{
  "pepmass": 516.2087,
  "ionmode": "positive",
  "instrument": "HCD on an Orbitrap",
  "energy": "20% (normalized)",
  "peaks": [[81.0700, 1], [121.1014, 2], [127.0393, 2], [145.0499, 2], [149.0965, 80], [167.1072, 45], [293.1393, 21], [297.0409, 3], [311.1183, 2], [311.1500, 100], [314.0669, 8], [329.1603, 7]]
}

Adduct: [M+NH4]+
Precursor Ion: C23H34NO12+
Fragments: 311.1500 C16H23O6+, 167.1072 C10H15O2+, 149.0965 C10H13O+
Formula: C23H30O12
Smiles: CC(C)(O)C1CC=C(C(=O)OCC2OC(Oc3c(O)cc(C(=O)O)cc3O)C(O)C(O)C2O)CC1
Main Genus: Eucalyptus
